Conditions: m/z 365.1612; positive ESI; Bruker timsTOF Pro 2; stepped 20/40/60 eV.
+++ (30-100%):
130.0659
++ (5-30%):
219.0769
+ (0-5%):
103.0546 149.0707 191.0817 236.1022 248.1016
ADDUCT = [M+H]+
FORMULA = C20H20N4O3
SMILES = CC(=O)Nc1cc(NC(C)=O)cc(C(=O)NCc2cc3ccccc3[nH]2)c1
